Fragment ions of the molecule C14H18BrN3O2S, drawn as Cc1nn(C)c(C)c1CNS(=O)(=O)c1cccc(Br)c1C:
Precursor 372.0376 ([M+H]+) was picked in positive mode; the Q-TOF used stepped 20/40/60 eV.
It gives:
TALL [30-100%]: 111.092 123.092 372.037
MEDIUM [5-30%]: 124.091 138.104 168.965
SHORT [0-5%]: 82.066 90.047 96.081 97.076 121.077 232.927
CCS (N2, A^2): 174.7
